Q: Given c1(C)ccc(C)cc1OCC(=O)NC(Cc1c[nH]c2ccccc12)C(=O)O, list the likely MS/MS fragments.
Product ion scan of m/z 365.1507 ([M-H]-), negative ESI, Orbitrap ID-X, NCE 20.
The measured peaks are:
above 30% of base peak:
114.0187, 121.0649, 236.0910, 243.0756, 365.1482
5-30%:
116.0496, 157.0759, 178.0859, 199.0861, 203.0810
below 5%:
41.9979, 70.0290, 72.0084, 134.0965, 159.0915, 321.1586
